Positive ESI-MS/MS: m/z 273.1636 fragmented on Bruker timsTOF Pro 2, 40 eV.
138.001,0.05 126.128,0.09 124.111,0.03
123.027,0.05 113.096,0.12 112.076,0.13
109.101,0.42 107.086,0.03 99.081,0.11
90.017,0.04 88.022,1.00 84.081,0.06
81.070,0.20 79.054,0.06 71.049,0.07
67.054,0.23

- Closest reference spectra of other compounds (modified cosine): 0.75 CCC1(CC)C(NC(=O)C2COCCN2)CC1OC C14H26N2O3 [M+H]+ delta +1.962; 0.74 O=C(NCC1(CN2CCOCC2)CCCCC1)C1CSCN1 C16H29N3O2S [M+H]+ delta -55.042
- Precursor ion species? [M+H]+
- Give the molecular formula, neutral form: C13H24N2O2S
- Structure, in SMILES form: N(C(=O)C1CSCN1)C1CC(OC)C1(CC)CC
